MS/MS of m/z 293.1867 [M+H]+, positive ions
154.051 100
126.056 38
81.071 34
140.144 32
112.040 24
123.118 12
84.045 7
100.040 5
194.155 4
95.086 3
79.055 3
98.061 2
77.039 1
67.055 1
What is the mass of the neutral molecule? 292.1787
Proposed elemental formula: C16H24N2O3
Exercise: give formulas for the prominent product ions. 154.051 C7H8NO3+, 126.056 C6H8NO2+, 81.071 C6H9+
Index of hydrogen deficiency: 6
Which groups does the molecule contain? amide; imide; pyrrolidine
Any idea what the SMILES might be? O=C1CCC(=O)N1CCC(=O)N1CCCC1C1CCCC1
Which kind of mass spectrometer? Bruker timsTOF Pro 2
CE: 40 eV
Collision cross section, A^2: 171.7
